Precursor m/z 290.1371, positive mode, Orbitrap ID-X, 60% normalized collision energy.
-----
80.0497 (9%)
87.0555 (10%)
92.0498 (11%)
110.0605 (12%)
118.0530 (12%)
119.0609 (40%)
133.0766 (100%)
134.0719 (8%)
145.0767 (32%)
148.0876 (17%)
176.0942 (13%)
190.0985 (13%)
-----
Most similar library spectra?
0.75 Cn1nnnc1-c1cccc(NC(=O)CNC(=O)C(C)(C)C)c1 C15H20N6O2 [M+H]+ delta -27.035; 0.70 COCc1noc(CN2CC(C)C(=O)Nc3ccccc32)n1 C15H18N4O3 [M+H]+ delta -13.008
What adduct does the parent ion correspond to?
[M+H]+
Deduce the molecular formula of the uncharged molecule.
C12H15N7O2
functional_groups:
amide, primary amine, benzene ring
Structure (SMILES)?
Cn1nnnc1-c1cccc(NC(=O)CNC(=O)CN)c1
What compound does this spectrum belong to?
2-amino-N-({[3-(1-methyl-1H-1,2,3,4-tetrazol-5-yl)phenyl]carbamoyl}methyl)acetamide
